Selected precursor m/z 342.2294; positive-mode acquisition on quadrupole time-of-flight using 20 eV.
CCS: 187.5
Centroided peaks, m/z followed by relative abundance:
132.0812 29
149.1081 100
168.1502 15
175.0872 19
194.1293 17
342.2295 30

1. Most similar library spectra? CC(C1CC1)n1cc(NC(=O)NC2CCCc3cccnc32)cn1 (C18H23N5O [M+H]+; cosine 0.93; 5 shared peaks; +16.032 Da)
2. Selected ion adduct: [M+H]+
3. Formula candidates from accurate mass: C19H27N5O (+1.7 ppm), C16H28FN5O2 (-1.7 ppm), C17H32N3O2P (-3.2 ppm), C15H33ClFN3O2 (-7.1 ppm), C19H32FNOS (+9.6 ppm); 18 CHNOPSFCl formulas within 10 ppm
4. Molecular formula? C19H27N5O
5. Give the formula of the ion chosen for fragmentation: C19H28N5O+
6. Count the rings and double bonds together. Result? 9
7. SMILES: CCc1c(NC(=O)NC2CCCc3cccnc32)cnn1CC(C)C
